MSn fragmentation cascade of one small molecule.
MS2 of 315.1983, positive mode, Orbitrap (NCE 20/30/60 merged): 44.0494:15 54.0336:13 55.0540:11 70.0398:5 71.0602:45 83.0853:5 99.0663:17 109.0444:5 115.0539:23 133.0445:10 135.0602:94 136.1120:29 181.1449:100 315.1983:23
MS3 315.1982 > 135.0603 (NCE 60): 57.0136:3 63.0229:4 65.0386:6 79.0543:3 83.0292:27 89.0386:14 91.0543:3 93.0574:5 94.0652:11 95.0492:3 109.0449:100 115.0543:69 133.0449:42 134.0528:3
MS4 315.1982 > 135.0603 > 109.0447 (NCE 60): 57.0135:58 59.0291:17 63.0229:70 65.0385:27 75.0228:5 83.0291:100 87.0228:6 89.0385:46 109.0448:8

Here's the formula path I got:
C18H24FN4+ -(C9H16N4)-> C9H8F+ -(C2H2)-> C7H6F+
Adduct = [M+H]+
Formula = C18H23FN4
Smiles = Fc1cccc2c1CCC2n1cc(CNC2CCCCC2)nn1
